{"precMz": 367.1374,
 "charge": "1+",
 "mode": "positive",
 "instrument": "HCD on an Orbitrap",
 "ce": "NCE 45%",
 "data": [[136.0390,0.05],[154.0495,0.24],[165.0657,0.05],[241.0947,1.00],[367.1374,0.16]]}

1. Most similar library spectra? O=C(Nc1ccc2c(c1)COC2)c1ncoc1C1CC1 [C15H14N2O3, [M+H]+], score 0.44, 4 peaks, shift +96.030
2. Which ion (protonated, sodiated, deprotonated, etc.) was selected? [M+Na]+
3. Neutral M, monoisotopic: 344.1485
4. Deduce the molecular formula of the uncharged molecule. C17H20N4O4
5. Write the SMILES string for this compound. COc1nccnc1OC1CCCN(C(=O)c2cccn(C)c2=O)C1
